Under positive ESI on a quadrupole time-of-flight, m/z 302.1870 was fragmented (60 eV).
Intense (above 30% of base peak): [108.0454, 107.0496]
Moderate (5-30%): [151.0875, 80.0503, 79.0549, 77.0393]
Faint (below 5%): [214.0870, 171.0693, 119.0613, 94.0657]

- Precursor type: [M+H]+
- What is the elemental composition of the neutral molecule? C17H23N3O2
- Deduce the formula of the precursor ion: C17H24N3O2+
- Major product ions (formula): 151.0875 C8H11N2O+, 108.0454 C6H6NO+, 107.0496 C7H7O+, 80.0503 C5H6N+, 77.0393 C6H5+
- Identify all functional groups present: amide, phenol, tertiary amine, benzene ring
- Top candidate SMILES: CN(C)CCN(Cc1cccc(O)c1)C(=O)c1ccn(C)c1
